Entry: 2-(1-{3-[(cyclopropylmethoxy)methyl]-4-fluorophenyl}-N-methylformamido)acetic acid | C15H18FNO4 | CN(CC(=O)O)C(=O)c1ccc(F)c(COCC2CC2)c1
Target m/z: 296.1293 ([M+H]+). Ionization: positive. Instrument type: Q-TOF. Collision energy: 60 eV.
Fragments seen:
**+ [0-5%]** 81.0134 89.0393
**++ [5-30%]** 107.0291 [C7H4F+] 137.0402 [C8H6FO+] 153.0356 [C8H6FO2+]
**+++ [30-100%]** 83.0293 109.0449 [C7H6F+]
